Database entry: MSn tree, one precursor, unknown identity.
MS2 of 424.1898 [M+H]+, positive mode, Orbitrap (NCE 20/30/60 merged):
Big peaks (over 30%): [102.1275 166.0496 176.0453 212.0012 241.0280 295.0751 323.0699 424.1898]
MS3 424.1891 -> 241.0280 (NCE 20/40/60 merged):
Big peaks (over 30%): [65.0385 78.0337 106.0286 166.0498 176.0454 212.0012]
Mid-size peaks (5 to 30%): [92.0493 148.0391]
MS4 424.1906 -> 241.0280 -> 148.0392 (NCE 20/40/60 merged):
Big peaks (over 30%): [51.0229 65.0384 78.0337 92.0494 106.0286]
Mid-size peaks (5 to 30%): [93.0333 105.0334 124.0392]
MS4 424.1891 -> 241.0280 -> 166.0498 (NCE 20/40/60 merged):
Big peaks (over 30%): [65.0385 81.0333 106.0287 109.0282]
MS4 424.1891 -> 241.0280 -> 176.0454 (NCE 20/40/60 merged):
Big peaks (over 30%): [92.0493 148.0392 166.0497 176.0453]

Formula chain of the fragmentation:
C20H30N3O5S+ -(C11H21NO)-> C9H9N2O4S+ -(CH3NO2S)-> C8H6NO2+
{"formula": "C20H29N3O5S", "smiles": "CCCN(CCC)C(=O)C1CCN(S(=O)(=O)c2ccc3c(c2)NC(=O)CO3)CC1"}
